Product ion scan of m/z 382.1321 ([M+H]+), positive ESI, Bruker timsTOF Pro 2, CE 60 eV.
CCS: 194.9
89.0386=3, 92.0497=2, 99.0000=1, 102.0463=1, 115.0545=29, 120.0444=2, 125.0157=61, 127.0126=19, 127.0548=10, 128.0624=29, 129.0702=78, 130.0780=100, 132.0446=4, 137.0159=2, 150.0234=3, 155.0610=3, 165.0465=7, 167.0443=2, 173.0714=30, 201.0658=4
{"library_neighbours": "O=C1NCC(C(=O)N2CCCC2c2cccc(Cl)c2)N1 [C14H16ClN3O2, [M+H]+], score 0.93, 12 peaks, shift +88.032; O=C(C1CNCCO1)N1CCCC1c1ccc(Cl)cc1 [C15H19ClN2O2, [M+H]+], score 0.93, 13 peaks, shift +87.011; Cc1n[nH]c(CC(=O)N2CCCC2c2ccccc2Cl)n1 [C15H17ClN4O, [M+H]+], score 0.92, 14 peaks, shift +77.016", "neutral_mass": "381.1244", "candidate_formulas": "C14H25ClF4NO2P (+0.2 ppm), C21H20ClN3O2 (+1.1 ppm), C11H27Cl2FN5O2P (-4.0 ppm), C18H24ClN3O2S (-7.7 ppm); 118 CHNOPSFCl formulas within 10 ppm", "formula": "C21H20ClN3O2", "diagnostic_ions": "125.0157 = chlorobenzyl", "groups": "amide; benzene ring; pyrimidine; aryl chloride", "smiles": "O=C(CCc1nc2ccccc2c(=O)[nH]1)NC(c1ccc(Cl)cc1)C1CC1"}
